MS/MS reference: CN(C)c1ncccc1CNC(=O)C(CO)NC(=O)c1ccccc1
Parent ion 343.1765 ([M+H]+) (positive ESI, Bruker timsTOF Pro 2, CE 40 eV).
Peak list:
           m/z (Th)  relative abundance
---------------------------------------
            77.0396                  21
            92.0500                 241
           105.0340                 267
           108.0815                  21
           123.0923                 165
           135.0921                1000
           164.0713                  30
